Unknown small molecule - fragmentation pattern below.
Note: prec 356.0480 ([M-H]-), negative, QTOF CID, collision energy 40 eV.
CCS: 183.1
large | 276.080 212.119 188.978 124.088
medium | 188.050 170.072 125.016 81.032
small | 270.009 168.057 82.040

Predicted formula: C14H16ClN3O4S
In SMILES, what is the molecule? Cc1c(Cl)cc(S(=O)(=O)Nc2ccn(C(C)C)n2)cc1C(=O)O
